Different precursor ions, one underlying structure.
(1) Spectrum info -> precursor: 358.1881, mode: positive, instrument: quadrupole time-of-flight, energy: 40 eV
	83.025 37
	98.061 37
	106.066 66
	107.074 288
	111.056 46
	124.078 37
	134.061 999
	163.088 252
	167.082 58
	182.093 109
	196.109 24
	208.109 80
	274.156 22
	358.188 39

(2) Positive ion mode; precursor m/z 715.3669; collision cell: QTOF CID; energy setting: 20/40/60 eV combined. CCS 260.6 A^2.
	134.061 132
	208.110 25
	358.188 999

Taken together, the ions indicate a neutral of 357.1808 from 358.1881 as [M+H]+, 357.1798 from 715.3669 as [2M+H]+.
1. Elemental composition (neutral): C18H23N5O3
2. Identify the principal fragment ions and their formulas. from the [2M+H]+ precursor, 358.188 C18H24N5O3+, 134.061 C8H8NO+
3. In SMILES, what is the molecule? Cc1noc(C2CN(C3CN(C(=O)Cc4ccncc4C)C3)CCO2)n1
